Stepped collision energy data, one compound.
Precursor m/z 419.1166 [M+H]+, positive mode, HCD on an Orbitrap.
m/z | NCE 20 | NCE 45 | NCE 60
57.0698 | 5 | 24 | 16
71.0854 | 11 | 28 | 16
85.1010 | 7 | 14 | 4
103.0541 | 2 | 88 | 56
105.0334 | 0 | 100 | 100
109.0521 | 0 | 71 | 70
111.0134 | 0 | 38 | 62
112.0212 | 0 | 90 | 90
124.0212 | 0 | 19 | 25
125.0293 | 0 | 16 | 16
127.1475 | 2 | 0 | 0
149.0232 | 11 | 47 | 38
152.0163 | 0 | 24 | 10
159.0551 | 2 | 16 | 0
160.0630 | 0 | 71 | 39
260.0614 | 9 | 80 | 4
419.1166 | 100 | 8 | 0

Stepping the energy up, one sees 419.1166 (C22H19N4O3S+) lose its lead to 105.0334 (C7H5O+).
Formula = C22H18N4O3S
Name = N-{4-[(5-PHENYL-1,3,4-OXADIAZOL-2-YL)METHOXY]PHENYL}-2-(PYRIDIN-4-YLSULFANYL)ACETAMIDE
Smiles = O=C(CSc1ccncc1)Nc1ccc(OCc2nnc(-c3ccccc3)o2)cc1
